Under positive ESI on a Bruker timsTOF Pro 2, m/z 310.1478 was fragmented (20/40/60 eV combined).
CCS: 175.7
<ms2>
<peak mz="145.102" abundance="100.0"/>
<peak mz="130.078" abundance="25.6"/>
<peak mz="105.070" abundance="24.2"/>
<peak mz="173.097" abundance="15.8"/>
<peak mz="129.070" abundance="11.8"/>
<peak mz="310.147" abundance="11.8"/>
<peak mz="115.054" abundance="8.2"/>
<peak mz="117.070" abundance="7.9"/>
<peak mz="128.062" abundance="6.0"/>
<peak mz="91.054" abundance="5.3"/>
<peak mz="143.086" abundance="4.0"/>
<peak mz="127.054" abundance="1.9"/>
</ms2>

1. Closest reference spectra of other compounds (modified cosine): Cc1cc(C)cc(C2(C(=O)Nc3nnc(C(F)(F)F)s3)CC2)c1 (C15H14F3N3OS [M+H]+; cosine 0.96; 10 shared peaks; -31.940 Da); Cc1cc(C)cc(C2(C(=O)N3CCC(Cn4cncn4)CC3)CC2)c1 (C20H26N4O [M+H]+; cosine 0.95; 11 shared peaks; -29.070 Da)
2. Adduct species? [M+H]+
3. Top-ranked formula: C16H23NO3S
4. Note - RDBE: 6
5. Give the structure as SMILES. Cc1cc(C)cc(C2(C(=O)NCCCS(C)(=O)=O)CC2)c1
